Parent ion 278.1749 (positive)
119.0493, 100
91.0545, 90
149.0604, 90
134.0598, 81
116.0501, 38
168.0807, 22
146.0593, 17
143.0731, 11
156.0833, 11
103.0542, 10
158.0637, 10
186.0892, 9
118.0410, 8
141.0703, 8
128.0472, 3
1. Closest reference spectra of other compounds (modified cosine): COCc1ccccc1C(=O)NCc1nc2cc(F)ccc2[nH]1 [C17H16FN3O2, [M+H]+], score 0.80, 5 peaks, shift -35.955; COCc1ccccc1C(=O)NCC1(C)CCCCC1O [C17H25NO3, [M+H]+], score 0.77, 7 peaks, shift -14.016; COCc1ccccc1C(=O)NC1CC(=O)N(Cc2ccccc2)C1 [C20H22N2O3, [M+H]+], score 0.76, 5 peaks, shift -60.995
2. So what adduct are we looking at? [M+H]+
3. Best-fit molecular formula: C16H23NO3
4. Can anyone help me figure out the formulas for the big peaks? 149.0604 C9H9O2+; 134.0598 C8H8NO+; 119.0493 C8H7O+; 116.0501 C8H6N+; 91.0545 C7H7+
5. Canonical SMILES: COCc1ccccc1C(=O)NC1CC(OC(C)C)C1
6. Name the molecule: 2-(methoxymethyl)-N-[(1s,3s)-3-(propan-2-yloxy)cyclobutyl]benzamide
7. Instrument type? Bruker timsTOF Pro 2
8. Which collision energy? 40 eV
9. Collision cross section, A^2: 165.1
